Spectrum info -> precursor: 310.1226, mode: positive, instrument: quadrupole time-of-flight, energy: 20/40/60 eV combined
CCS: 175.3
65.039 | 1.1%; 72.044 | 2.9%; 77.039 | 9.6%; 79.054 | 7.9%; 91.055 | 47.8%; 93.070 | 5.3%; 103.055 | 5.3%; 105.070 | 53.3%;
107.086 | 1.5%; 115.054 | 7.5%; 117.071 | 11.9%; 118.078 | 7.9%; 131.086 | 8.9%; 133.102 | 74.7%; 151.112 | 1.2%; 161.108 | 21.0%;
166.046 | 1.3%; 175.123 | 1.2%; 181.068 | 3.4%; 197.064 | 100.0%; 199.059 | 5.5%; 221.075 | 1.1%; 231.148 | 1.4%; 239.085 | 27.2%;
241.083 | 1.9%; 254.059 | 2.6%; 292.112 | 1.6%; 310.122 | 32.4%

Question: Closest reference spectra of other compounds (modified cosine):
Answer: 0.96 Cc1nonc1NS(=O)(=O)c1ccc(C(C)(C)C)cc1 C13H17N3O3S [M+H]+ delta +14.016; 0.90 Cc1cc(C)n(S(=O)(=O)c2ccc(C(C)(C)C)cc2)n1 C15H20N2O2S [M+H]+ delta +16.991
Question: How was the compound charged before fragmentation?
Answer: [M+H]+
Question: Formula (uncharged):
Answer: C14H19N3O3S
Question: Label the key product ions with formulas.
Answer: 197.064 C10H13O2S+, 133.102 C10H13+, 131.086 C10H11+, 118.078 C9H10+, 117.071 C9H9+, 115.054 C9H7+, 79.054 C6H7+, 77.039 C6H5+
Question: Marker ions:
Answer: 77.039 = phenyl
Question: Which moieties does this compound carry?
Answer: sulfonamide; benzene ring
Question: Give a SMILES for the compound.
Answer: CC(C)(C)c1ccc(S(=O)(=O)Nc2nonc2CC)cc1
